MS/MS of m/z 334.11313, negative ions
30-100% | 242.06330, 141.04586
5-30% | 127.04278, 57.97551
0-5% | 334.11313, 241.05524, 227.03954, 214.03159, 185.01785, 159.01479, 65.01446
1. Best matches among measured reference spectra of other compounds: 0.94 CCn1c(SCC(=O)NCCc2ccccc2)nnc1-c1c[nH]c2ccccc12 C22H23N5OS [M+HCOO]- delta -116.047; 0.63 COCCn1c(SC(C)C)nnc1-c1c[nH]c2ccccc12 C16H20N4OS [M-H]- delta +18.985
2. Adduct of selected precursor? [M-H]-
3. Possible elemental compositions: C18H17N5S (-0.2 ppm), C15H24ClFNO2P (-3.9 ppm), C12H19ClF5N3 (+4.9 ppm); 28 CHNOPSFCl formulas within 5 ppm
4. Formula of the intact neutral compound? C18H17N5S
5. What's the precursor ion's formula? C18H16N5S-
6. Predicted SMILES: CCn1c(SCc2cccnc2)nnc1-c1c[nH]c2ccccc12
7. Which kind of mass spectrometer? Orbitrap ID-X, MSn scans merged into one pseudo-MS2
8. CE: stepped or merged NCE 15/20/40/60
